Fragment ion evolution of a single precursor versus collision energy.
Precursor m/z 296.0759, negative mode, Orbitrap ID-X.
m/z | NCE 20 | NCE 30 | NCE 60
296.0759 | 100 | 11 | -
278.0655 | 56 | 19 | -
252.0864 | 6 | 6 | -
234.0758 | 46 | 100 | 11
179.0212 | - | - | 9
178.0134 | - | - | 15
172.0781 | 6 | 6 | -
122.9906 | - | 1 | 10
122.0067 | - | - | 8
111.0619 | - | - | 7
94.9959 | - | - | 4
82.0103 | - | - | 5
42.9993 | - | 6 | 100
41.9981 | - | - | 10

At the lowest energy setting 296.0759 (C12H15BNO5S-) is the base peak; at the highest, 42.9993 (BO2-) is.
adduct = [M-H]-
fragments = 278.0655 C12H13BNO4S-; 234.0758 C11H13BNO2S-; 178.0134 C7H5BNO2S-; 42.9993 BO2-
formula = C12H16BNO5S
smiles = O=C(O)CC1CCC(NC(=O)Cc2cccs2)B(O)O1
name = Vaborbactam
